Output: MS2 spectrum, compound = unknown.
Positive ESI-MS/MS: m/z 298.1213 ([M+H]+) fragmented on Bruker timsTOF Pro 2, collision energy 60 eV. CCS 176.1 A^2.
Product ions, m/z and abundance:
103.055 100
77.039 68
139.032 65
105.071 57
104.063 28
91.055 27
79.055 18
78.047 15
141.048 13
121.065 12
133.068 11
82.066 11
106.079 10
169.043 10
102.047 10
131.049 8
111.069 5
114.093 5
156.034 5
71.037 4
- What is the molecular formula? C15H20ClNO3
- Output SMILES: Cc1cc(OCC(=O)N2CC(C)(CO)C2)cc(C)c1Cl
